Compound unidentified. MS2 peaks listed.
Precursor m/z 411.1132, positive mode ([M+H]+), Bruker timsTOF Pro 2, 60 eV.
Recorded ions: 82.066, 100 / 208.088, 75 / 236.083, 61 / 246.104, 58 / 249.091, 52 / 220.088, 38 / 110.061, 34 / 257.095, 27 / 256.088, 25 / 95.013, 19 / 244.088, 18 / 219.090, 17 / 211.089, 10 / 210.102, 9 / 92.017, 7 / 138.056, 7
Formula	C20H18N4O4S
Groups	amide; sulfonamide; benzene ring; furan; imidazole
Smiles	CN(C)S(=O)(=O)c1ccc(C(=O)Nc2nc3ccccc3n2-c2ccccc2)o1
